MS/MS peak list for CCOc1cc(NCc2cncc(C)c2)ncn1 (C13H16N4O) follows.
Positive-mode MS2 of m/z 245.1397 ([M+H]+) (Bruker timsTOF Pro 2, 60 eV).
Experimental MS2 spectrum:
≤ 5 %: 91.0418 [C6H5N+] 104.0498 [C7H6N+] 117.0572 121.0765 [C7H9N2+] 132.0683 133.0767. 5–30 %: 78.0340 [C5H4N+] 80.0498 [C5H6N+] 94.0655 [C6H8N+] 118.0653 145.0765. > 30 %: 77.0390 [C6H5+] 79.0547 92.0498 [C6H6N+] 106.0657 [C7H8N+] 107.0731 [C7H9N+].
CCS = 162.9
